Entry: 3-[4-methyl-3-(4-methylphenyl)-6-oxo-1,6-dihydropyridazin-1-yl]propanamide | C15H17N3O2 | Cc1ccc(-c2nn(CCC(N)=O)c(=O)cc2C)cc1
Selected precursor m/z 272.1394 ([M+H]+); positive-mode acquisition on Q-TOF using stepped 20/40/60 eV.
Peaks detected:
mz:91.0550 ab:7 <C7H7+>
mz:108.0816 ab:2
mz:129.0703 ab:2
mz:156.0811 ab:4
mz:201.1029 ab:100 <C12H13N2O+>
mz:255.1135 ab:22 <C15H15N2O2+>
